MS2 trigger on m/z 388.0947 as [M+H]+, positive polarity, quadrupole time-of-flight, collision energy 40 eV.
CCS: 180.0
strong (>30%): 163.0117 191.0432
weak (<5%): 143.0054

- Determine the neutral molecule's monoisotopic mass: 387.0864
- Give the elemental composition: C16H16F3N3O3S
- Fragment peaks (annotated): 191.0432 C7H6F3N2O+, 163.0117 C5H2F3N2O+
- Exam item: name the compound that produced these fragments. 4-[1-ethyl-5-(trifluoromethyl)-1H-pyrazole-4-carbonyl]-2,3,4,5-tetrahydro-1lambda6,4-benzothiazepine-1,1-dione
- Structure, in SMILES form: CCn1ncc(C(=O)N2CCS(=O)(=O)c3ccccc3C2)c1C(F)(F)F
